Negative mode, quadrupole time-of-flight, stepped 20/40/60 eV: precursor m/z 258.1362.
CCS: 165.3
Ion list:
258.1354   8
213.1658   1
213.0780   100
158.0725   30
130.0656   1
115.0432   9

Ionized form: [M-H]-
Formulas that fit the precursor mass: C13H17N5O (+0.6 ppm), C13H25NS2 (+2.4 ppm), C10H18FN5O2 (-3.8 ppm), C8H17F4N5 (+5.7 ppm), C7H19F2N5O3 (-8.2 ppm); 8 CHNOPSFCl formulas within 10 ppm
Identify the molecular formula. C13H17N5O
Peak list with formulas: 213.0780 C11H9N4O-, 158.0725 C9H8N3-
Determine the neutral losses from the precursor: C2H7N (dimethylamine or ethylamine) to 213.0780
What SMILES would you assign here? CN(C)C(=O)NCCc1nc(-c2ccccc2)n[nH]1
Record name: 3,3-dimethyl-1-[2-(3-phenyl-1H-1,2,4-triazol-5-yl)ethyl]urea
